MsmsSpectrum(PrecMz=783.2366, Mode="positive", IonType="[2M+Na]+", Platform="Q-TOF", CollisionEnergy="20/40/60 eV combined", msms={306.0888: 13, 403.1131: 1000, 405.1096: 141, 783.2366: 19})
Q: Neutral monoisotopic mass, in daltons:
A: 380.1228
Q: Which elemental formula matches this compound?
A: C18H24N2O3S2
